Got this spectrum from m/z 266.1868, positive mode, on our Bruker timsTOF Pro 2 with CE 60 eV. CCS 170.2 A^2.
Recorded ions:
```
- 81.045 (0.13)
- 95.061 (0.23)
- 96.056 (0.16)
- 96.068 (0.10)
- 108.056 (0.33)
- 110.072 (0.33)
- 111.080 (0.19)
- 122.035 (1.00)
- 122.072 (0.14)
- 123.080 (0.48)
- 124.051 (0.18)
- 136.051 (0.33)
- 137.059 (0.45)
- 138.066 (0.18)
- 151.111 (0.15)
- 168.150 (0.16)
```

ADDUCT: [M+H]+
PRECURSOR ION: C14H24N3O2+
FORMULA: C14H23N3O2
RDBE: 5
GROUPS: amide, pyrazole
SMILES: Cn1nc(CC(C)(C)C)cc1NC(=O)C1(C)COC1
